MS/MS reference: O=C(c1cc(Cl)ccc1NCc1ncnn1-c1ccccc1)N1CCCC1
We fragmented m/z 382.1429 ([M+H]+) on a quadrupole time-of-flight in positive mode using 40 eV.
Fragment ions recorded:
+++ (> 30 %) at m/z 146.0717 [C8H8N3+], 166.0057 [C8H5ClNO+], 168.0214 [C8H7ClNO+], 311.0699 [C16H12ClN4O+].
++ (5–30 %) at m/z 84.0813, 156.0560 [C9H6N3+], 237.0796 [C12H14ClN2O+], 283.0748 [C15H12ClN4+].
+ (≤ 5 %) at m/z 119.0607, 158.0716 [C9H8N3+], 258.0907, 276.1005 [C13H15ClN5+].
